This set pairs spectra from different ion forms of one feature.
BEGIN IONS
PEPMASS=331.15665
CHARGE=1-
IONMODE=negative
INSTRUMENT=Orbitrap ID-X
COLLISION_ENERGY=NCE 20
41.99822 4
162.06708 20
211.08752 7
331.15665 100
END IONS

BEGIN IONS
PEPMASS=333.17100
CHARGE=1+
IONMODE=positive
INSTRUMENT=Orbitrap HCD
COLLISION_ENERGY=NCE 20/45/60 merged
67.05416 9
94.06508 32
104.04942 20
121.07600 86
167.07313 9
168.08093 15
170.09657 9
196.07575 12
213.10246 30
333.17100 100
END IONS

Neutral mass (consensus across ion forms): 332.1639 from 331.15665 as [M-H]-, 332.1637 from 333.17100 as [M+H]+
{"formula": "C20H20N4O", "fragments": "from the [M-H]- precursor, 211.08752 C13H11N2O-, 162.06708 C8H8N3O-, 41.99822 CNO-", "smiles": "O=C(NC1CCc2nc[nH]c2C1)c1cc(C2CC2)nc2ccccc12"}
